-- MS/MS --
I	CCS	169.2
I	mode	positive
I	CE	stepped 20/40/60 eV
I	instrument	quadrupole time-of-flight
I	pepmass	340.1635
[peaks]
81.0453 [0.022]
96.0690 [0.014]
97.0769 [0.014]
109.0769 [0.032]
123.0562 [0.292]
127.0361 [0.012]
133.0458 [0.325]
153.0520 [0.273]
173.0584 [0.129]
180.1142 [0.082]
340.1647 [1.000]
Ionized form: [M+H]+
Anyone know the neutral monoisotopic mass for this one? 339.1558
Elemental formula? C17H20F3N3O
Enter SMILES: CCN(CCc1ccc(C(F)(F)F)cc1)C(=O)c1cc(C)nn1C
Compound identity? N-ethyl-1,3-dimethyl-N-{2-[4-(trifluoromethyl)phenyl]ethyl}-1H-pyrazole-5-carboxamide
